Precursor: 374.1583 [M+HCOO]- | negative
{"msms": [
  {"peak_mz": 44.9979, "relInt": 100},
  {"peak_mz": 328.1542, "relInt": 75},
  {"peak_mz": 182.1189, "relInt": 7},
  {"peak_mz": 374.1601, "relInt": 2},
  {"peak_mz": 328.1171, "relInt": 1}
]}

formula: C17H22F3NO2
fragments: 328.1542 C17H21F3NO2-, 182.1189 C10H16NO2-
smiles: O=C(CC1CCCCC1)NCC(O)c1ccc(C(F)(F)F)cc1
instrument: Orbitrap ID-X
collision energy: NCE 20
